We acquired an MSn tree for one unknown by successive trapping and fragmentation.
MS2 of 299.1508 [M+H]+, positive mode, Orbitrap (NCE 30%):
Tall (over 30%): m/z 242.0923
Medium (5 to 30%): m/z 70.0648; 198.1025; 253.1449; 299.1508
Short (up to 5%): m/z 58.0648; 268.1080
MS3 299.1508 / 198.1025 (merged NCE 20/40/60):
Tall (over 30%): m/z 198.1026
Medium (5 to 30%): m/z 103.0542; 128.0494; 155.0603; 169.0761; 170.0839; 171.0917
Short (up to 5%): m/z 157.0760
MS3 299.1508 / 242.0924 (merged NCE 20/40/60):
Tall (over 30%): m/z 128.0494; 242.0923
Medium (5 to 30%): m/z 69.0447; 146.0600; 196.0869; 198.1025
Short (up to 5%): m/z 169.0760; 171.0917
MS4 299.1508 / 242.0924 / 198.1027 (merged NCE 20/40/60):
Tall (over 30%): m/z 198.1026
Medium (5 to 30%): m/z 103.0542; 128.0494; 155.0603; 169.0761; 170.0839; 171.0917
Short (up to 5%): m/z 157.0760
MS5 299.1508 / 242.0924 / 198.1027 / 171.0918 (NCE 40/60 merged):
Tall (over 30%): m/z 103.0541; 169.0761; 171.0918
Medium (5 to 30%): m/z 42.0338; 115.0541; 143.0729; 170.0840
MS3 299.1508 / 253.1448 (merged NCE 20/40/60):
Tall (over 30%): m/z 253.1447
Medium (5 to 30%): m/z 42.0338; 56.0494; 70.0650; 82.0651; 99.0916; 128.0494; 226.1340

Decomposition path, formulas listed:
C16H19N4O2+, minus C4H7NO2 gives C12H12N3+
C16H19N4O2+, minus C3H7N gives C13H12N3O2+, minus CO2 gives C12H12N3+, minus CHN gives C11H11N2+
C16H19N4O2+, minus CH2O2 gives C15H17N4+
Q: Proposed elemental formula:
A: C16H18N4O2
Q: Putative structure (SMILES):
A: CN1CCN(c2nc(C(=O)O)cc(-c3ccccc3)n2)CC1
